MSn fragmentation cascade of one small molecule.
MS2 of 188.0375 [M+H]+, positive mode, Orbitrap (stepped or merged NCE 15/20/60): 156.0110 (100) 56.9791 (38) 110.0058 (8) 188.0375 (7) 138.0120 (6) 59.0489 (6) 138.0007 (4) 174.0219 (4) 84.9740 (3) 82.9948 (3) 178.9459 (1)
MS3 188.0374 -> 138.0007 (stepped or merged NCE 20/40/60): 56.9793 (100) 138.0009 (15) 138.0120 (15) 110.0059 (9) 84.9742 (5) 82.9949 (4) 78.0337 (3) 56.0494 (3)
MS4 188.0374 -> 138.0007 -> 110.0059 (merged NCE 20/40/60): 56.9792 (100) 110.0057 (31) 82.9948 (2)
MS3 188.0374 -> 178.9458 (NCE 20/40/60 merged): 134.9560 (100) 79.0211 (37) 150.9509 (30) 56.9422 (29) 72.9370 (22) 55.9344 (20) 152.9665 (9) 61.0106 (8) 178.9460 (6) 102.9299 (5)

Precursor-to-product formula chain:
C7H10NO3S+ -(CH6O2)-> C6H4NOS+ -(CO)-> C5H4NS+
{"formula": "C7H9NO3S", "smiles": "COC(C)c1nc(C(=O)O)cs1"}
